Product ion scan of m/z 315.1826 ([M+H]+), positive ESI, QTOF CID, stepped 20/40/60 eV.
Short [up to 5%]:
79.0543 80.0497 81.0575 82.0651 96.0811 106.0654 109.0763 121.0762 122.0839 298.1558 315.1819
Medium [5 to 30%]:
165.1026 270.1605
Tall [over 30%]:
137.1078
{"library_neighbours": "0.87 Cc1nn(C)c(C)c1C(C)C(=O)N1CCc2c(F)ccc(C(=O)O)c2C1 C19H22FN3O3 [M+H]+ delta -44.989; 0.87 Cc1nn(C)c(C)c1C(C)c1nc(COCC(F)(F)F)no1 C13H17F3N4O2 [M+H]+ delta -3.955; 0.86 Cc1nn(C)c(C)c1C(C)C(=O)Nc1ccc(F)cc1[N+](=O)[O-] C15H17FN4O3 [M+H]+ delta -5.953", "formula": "C17H22N4O2", "fragments": "270.1605 C16H20N3O+; 165.1026 C9H13N2O+; 137.1078 C8H13N2+", "rdbe": "9", "smiles": "CC(C(=O)NC(C(N)=O)c1ccccc1)c1c(C)nn(C)c1C", "name": "N-[carbamoyl(phenyl)methyl]-2-(1,3,5-trimethyl-1H-pyrazol-4-yl)propanamide"}
